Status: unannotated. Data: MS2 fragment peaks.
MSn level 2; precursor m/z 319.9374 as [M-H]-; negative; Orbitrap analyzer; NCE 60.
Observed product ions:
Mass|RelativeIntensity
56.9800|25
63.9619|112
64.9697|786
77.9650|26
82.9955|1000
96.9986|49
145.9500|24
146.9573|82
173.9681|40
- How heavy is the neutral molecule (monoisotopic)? 320.9452
- Best-matching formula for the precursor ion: C11H8Cl2NO2S2-
- Assign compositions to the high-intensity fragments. 173.9681 C5H4NO2S2-; 146.9573 C4H3O2S2-; 82.9955 C4H3S-; 64.9697 HO2S-; 63.9619 O2S-
- Which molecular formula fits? C11H9Cl2NO2S2
- SMILES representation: c1(S(=O)(=O)NCc2ccc(Cl)cc2Cl)cccs1
